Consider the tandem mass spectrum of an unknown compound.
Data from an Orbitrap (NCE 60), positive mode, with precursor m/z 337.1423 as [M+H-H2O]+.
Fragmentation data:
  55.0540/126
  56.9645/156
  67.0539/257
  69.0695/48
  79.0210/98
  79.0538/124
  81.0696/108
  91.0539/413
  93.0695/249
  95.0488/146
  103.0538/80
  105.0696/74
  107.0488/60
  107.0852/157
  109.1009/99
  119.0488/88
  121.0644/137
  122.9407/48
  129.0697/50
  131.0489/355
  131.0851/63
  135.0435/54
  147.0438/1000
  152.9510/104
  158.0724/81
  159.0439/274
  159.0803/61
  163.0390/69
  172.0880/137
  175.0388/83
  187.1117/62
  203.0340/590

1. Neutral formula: C21H22O5
2. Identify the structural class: Terpene lactones
3. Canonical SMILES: CC(C)=CC(O)CC(C)=CCOc1c2ccoc2cc2oc(=O)ccc12
4. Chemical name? Notopterol
